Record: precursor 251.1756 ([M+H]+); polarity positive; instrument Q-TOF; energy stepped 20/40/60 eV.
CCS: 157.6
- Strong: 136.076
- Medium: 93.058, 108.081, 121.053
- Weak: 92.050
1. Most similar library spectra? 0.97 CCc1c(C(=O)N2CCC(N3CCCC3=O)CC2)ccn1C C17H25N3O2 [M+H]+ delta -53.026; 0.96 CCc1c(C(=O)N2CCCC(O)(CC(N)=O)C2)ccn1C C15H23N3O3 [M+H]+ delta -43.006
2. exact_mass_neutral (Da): 250.1681
3. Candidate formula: C14H22N2O2
4. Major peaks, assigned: 136.076 C8H10NO+; 121.053 C7H7NO+; 108.081 C7H10N+; 93.058 C6H7N+
5. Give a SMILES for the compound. CCc1c(C(=O)NC2CCC2COC)ccn1C
